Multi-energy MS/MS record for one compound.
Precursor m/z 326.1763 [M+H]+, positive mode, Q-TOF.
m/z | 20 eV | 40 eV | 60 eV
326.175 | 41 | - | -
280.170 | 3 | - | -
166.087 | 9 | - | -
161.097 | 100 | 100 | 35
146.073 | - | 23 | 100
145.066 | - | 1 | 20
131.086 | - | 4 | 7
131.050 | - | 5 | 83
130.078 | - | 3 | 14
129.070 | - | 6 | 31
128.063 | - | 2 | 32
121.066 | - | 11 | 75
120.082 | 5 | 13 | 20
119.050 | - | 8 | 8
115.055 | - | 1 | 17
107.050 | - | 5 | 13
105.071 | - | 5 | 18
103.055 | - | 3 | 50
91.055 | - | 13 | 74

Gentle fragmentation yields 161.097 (C11H13O+) as the main ion, while stronger fragmentation makes 146.073 (C10H10O+) the main ion.
fragments	161.097 C11H13O+; 146.073 C10H10O+; 145.066 C10H9O+; 131.050 C9H7O+; 130.078 C10H10+; 129.070 C10H9+; 128.063 C10H8+; 121.066 C8H9O+
formula	C20H23NO3
smiles	COc1ccc2c(c1)CC(NC(Cc1ccccc1)C(=O)O)CC2
